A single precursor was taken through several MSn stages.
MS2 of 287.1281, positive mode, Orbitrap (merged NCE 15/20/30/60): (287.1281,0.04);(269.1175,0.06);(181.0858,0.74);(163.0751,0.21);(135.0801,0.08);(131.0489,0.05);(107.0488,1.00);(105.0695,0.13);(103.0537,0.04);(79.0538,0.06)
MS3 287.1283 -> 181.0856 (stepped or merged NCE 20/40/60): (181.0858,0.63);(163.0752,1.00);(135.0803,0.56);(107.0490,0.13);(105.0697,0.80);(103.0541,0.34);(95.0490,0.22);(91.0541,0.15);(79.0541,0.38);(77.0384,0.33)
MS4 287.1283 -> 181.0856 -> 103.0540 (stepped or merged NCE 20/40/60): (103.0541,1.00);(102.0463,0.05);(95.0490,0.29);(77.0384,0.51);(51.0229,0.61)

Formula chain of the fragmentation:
C17H19O4+ -(C7H6O)-> C10H13O3+ -(C2H6O3)-> C8H7+
1. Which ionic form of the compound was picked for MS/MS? [M+H]+
2. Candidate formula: C17H18O4
3. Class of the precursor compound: Phenylpropanoids and polyketides / Linear 1,3-diarylpropanoids
4. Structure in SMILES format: COc1cccc(OC)c1C(=O)CCc1ccc(O)cc1
